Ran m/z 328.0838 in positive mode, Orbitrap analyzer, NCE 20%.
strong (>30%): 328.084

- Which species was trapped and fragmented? [M+H]+
- Formula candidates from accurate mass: C12H15Cl2N7 (-0.2 ppm), C9H11FN9O2P (+2.4 ppm), C9H16Cl2FN7O (-3.7 ppm), C18H17NOS2 (+4.2 ppm), C10H13N7O4S (+4.7 ppm); 37 CHNOPSFCl formulas within 5 ppm
- So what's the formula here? C12H15Cl2N7
- IHD? 8
